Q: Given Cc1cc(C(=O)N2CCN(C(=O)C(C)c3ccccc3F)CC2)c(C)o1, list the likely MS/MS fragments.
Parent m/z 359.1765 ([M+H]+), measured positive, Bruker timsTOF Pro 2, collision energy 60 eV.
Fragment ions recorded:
77.039 Th / 194
81.034 Th / 228
95.049 Th / 63 C6H7O+
97.045 Th / 20 C6H6F+
103.055 Th / 750 C8H7+
123.045 Th / 1000 C7H7O2+
123.061 Th / 370 C8H8F+
